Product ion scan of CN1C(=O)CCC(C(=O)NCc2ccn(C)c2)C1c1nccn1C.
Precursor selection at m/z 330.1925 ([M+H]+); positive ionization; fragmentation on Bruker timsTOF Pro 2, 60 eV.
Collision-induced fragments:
[78.035, 5] "C5H4N+"|[93.058, 8] "C6H7N+"|[94.066, 100] "C6H8N+"|[95.061, 4] "C5H7N2+"|[120.068, 4] "C7H8N2+"|
[121.076, 15] "C7H9N2+"|[133.077, 6] "C8H9N2+"|[135.092, 10] "C8H11N2+"
